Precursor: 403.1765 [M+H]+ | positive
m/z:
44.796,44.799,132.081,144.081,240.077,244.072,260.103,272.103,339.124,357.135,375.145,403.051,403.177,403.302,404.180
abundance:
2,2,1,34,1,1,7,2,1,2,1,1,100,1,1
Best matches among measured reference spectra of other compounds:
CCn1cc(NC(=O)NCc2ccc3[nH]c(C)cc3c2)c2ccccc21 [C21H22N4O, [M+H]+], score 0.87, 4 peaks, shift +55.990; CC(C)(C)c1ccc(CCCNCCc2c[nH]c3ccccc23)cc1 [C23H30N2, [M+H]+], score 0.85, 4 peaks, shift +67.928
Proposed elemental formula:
C23H22N4O3
Major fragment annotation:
260.103 C13H14N3O3+, 144.081 C10H10N+
DBE:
15
Resolved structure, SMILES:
O=c1cc(NCCc2c[nH]c3ccccc23)c(C(=O)OCC)nn1-c1ccccc1
Instrument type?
Orbitrap ID-X
CE:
20% (normalized)
